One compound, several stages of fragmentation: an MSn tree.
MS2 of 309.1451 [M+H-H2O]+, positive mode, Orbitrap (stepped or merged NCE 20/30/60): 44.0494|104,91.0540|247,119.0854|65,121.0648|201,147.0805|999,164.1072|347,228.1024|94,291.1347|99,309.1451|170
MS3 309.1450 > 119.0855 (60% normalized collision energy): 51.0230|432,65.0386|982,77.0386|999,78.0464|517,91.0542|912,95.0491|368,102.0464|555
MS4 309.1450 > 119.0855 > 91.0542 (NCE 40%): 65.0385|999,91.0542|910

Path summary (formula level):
C15H21N2O5+ -(C6H10N2O5)-> C9H11+ -(C2H4)-> C7H7+
{"formula": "C15H22N2O6", "class": "Organic acids and derivatives > Carboxylic acids and derivatives > Amino acids, peptides, and analogues", "smiles": "CC(NC(=O)C(N)CC(O)C(=O)O)C(O)C12CC1CC=CC2=O"}
